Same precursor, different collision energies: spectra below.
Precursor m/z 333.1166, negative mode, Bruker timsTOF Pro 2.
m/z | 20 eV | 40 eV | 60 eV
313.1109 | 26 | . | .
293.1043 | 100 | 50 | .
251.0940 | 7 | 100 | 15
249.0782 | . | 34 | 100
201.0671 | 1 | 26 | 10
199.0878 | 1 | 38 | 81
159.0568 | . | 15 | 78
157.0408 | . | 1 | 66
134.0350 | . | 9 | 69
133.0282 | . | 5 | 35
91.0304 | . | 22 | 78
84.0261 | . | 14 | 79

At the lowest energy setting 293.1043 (C16H13N4O2-) is the base peak; at the highest, 249.0782 (C14H9N4O-) is.
- Which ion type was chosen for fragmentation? [M-H]-
- Identify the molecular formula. C16H16F2N4O2
- Which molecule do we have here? 1-(2,2-difluoroethyl)-N-(2-oxo-2,3,4,5-tetrahydro-1H-1-benzazepin-7-yl)-1H-pyrazole-5-carboxamide
- Which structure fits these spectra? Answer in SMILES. O=C1CCCc2cc(NC(=O)c3ccnn3CC(F)F)ccc2N1
